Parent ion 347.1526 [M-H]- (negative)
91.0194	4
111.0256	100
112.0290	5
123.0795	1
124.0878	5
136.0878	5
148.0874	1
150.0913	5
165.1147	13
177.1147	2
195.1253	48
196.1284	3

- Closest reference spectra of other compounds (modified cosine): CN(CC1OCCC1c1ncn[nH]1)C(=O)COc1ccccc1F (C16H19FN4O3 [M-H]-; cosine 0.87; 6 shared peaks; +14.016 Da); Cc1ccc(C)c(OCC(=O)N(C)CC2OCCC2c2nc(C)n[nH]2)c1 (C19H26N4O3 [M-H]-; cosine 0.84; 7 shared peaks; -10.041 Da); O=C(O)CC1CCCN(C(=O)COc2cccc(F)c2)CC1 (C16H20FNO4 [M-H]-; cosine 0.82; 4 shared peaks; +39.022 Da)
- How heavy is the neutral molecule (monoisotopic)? 348.1598
- Predicted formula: C17H21FN4O3
- RDBE: 9
- Structural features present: amide, benzene ring, morpholine, aryl fluoride
- Propose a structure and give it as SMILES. CCCc1n[nH]c(C2CN(C(=O)COc3ccccc3F)CCO2)n1
- Instrument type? Bruker timsTOF Pro 2
- Which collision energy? 40 eV
- CCS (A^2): 181.3
